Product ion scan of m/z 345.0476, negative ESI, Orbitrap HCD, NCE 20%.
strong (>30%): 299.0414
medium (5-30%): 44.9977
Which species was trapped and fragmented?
[M+HCOO]-
What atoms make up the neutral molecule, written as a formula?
C16H13ClN2S
Main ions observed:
299.0414 C16H12ClN2S-
How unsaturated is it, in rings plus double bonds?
11
Functional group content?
benzene ring, indole, aryl chloride
Identify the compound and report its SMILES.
NC(=S)c1cn(Cc2ccc(Cl)cc2)c2ccccc12
